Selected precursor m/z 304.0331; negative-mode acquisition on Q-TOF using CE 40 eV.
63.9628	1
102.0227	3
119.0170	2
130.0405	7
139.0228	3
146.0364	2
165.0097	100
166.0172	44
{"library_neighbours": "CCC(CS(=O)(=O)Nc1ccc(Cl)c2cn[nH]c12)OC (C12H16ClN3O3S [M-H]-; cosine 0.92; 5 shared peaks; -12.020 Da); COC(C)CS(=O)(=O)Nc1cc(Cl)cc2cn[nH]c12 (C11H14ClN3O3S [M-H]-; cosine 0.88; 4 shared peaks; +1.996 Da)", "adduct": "[M-H]-", "neutral_mass": "305.0401", "candidate_formulas": "C9H7ClF3N7 (+0.1 ppm), C11H13ClFN3O2S (+0.9 ppm), C9H12ClF4N3S (+8.9 ppm); 60 CHNOPSFCl formulas within 10 ppm", "formula": "C11H13ClFN3O2S", "fragments": "166.0172 C7H5ClN3-; 130.0405 C7H4N3-", "smiles": "O=S(=O)(CCCCF)Nc1ccc(Cl)c2cn[nH]c12"}
